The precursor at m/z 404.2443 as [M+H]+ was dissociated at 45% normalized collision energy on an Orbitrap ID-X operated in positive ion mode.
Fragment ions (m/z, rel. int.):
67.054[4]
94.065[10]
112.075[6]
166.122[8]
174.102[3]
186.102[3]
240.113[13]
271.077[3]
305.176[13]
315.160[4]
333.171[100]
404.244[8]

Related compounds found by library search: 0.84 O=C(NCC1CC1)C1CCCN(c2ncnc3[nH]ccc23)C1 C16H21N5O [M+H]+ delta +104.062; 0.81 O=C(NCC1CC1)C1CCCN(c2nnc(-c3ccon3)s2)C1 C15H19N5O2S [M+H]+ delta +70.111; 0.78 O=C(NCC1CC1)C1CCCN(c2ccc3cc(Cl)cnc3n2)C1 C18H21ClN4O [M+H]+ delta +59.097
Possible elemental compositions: C20H34FNO6 (0.0 ppm), C24H29N5O (-0.5 ppm), C22H34N3O2P (-4.6 ppm); 23 CHNOPSFCl formulas within 5 ppm
Anyone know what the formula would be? C24H29N5O
Main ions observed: 333.171 C20H21N4O+; 315.160 C20H19N4+; 305.176 C19H21N4+; 186.102 C11H12N3+; 166.122 C10H16NO+; 112.075 C6H10NO+; 94.065 C6H8N+; 67.054 C5H7+
Q: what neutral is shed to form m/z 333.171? C4H9N
Functional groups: amide, benzene ring, piperidine, pyrazole
Give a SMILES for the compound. Cc1ccc(-c2cc3c(N4CCCC(C(=O)NCC5CC5)C4)nccn3n2)c(C)c1
